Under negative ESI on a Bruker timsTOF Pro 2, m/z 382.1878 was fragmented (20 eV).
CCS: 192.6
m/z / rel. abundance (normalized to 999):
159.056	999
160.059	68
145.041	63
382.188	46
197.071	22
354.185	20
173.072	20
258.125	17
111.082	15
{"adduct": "[M-H]-", "formula": "C20H25N5O3", "smiles": "C=C(C)CCC(=O)N1CCOCC1CNC(=O)c1ccccc1-n1ccnn1"}
